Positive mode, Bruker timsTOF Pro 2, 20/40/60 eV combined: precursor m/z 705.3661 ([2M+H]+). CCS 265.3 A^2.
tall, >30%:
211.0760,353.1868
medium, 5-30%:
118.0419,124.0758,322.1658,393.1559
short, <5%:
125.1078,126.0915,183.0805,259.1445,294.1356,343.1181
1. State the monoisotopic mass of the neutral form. 352.1787
2. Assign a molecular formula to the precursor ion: C42H49N4O6+
3. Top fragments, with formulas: 353.1868 C21H25N2O3+, 211.0760 C14H11O2+, 124.0758 C7H10NO+
4. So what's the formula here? C21H24N2O3
5. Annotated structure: c1cccc(OCc2ccc(C(=O)NC3CCN(C(C)=O)CC3)cc2)c1
6. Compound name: N-(1-acetylpiperidin-4-yl)-4-(phenoxymethyl)benzamide
